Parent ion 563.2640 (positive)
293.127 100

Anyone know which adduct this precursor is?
[2M+Na]+
From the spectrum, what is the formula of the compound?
C16H18N2O2
Write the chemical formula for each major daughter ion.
293.127 C16H18N2NaO2+
Calculate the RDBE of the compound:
9
Instrument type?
Bruker timsTOF Pro 2
Which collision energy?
40 eV
Collision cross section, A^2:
240.7
